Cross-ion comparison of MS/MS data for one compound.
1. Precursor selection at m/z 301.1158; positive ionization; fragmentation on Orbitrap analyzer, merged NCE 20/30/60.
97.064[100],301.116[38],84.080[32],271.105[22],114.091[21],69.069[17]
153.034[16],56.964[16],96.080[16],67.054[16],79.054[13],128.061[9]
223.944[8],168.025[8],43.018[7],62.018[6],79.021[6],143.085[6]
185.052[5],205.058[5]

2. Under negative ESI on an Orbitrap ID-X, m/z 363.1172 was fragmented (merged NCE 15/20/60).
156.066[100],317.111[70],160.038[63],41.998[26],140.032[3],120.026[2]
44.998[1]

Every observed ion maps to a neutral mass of 318.1191 from 301.1158 as [M+H-H2O]+; 318.1190 from 363.1172 as [M+HCOO]-.
What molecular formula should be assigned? C14H17F3N2O3
Formula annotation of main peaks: from the [M+HCOO]- precursor, 317.111 C14H16F3N2O3-; 160.038 C7H5F3N-; 140.032 C7H4F2N-; 41.998 CNO-
Q: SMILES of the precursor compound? O=C(NCC1(O)CCOCC1)Nc1ccccc1C(F)(F)F
